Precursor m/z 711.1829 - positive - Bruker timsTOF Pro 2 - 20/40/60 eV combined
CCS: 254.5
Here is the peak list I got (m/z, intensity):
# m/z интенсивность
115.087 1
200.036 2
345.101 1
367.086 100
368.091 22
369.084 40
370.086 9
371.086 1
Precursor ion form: [2M+Na]+. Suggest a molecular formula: C15H21ClN2O3S. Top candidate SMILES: c1c(Cl)ccc2c1CCC2NC(=O)NC(C)CCS(C)(=O)=O.
